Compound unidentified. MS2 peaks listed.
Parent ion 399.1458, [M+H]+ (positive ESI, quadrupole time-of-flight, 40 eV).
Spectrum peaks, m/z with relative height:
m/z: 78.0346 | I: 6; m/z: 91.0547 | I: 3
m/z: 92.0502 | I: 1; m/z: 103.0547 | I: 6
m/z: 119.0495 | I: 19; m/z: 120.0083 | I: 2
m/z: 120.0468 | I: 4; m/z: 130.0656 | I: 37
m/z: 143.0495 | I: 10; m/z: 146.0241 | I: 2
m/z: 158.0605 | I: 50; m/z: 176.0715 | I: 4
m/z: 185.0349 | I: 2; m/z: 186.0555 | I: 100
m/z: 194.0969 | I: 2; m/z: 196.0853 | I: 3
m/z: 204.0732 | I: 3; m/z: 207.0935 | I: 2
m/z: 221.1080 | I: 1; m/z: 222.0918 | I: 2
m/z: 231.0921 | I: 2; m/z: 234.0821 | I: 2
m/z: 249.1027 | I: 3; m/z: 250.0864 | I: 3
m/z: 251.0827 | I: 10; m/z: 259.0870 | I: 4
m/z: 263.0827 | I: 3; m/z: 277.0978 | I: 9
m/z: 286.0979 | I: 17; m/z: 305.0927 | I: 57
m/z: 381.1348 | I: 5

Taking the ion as [M+H]+, the neutral mass is 399.1458 - 1.0073 = 398.1385 Da.
How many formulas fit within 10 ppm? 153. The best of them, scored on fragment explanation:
C16H18N10OS -0.1 ppm, 100%
C14H20FN8O3P +1.3 ppm, 100%
C23H18N4O3 +1.6 ppm, 98%
C13H16F2N10O3 +2.6 ppm, 100%
Fragment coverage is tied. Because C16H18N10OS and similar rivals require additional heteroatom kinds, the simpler C23H18N4O3 is chosen (+1.6 ppm; RDBE 17).
Breaking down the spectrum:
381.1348 C23H17N4O2+, loss of water (H2O)
305.0927 C18H13N2O3+, loss of C5H6N2
286.0979 C18H12N3O+, loss of C5H7NO2
277.0978 C17H13N2O2+, loss of C6H6N2O
186.0555 C11H8NO2+, loss of C12H11N3O
158.0605 C10H8NO+, loss of C13H11N3O2
143.0495 C10H7O+, loss of C13H12N4O2
130.0656 C9H8N+, loss of C14H11N3O3
78.0346 C5H4N+, loss of C18H15N3O3
Bond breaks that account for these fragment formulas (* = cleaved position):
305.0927 *C(=O)c1cccc(NC(=O)c2ncoc2-c2ccc(C)cc2)c1
277.0978 *c1cccc(NC(=O)c2ncoc2-c2ccc(C)cc2)c1
186.0555 *C(=O)c1ncoc1-c1ccc(C)cc1
158.0605 *c1ncoc1-c1ccc(C)cc1
The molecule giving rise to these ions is Cc1ccc(-c2ocnc2C(=O)Nc2cccc(C(=O)Nc3ccccn3)c2)cc1 (C23H18N4O3).
